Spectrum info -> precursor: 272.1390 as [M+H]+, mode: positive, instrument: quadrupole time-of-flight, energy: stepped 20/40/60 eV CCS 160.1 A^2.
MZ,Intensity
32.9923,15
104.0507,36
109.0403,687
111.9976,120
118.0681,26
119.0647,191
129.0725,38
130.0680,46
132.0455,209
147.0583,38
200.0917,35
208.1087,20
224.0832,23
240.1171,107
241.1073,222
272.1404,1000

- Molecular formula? C15H17N3O2
- Present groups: amide, methoxy, benzene ring, pyrazole
- Give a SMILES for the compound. COC1Cc2ccccc2N(C(=O)c2ccnn2C)C1
